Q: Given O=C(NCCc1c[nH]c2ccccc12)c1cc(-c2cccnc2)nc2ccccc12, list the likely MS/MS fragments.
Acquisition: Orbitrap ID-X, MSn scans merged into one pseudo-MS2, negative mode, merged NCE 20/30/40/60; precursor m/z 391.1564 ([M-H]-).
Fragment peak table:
tall	41.998; 131.061; 205.076; 391.154
medium	130.053; 160.087; 185.071; 204.068; 223.086; 248.081
short	103.030; 159.092; 167.086; 186.066
